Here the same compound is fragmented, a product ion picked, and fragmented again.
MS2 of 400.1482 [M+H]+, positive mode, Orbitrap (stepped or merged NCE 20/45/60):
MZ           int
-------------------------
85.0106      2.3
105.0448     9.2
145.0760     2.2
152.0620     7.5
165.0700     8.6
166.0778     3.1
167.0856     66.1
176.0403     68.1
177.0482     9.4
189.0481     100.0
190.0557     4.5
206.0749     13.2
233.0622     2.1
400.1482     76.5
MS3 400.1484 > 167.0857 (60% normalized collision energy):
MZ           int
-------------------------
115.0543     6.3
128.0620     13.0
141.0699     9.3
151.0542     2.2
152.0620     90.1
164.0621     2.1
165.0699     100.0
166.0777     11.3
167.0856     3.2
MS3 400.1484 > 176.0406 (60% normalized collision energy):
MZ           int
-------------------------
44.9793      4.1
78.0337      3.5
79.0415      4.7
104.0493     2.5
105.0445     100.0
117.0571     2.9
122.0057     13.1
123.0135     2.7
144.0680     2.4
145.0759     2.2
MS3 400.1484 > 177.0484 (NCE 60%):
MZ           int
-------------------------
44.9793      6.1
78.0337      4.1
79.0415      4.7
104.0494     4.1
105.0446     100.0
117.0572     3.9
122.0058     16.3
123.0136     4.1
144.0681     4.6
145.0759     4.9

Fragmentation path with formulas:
C24H22N3OS+ -(C11H11N3OS)-> C13H11+
C24H22N3OS+ -(C15H14NO)-> C9H8N2S+
C24H22N3OS+ -(C15H13NO)-> C9H9N2S+
FORMULA: C24H21N3OS
CLASS: Diphenylmethanes
SMILES: O=C(NCCc1csc(-c2ccncc2)n1)C(c1ccccc1)c1ccccc1
